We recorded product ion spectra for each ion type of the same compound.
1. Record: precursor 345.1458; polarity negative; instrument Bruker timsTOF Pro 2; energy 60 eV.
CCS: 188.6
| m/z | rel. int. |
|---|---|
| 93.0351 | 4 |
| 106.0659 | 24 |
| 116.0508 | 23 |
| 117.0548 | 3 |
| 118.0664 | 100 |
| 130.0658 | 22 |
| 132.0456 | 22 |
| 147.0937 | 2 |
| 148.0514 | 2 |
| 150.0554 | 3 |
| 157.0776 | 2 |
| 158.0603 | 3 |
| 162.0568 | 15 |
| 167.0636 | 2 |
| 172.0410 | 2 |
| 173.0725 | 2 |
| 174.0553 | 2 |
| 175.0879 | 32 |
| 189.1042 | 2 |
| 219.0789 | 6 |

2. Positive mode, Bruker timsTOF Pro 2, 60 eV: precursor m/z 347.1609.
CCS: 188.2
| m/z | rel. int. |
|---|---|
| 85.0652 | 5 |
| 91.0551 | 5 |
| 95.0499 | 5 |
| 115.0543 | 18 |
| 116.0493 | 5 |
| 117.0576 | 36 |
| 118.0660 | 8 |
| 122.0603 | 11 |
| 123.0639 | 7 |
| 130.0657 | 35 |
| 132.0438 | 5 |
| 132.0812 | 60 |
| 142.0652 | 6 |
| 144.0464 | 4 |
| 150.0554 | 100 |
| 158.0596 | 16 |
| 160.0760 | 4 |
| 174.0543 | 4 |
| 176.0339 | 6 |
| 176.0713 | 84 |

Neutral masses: 346.1531 from 345.1458 as [M-H]-; 346.1536 from 347.1609 as [M+H]+.
Formula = C18H22N2O5
Fragments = from the [M+H]+ precursor, 176.0713 C10H10NO2+, 150.0554 C8H8NO2+, 132.0812 C9H10N+, 130.0657 C9H8N+, 117.0576 C8H7N+
Name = 3-[2-(1-methoxycyclobutyl)acetamido]-2-oxo-2,3,4,5-tetrahydro-1H-1-benzazepine-7-carboxylic acid
Smiles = COC1(CC(=O)NC2CCc3cc(C(=O)O)ccc3NC2=O)CCC1
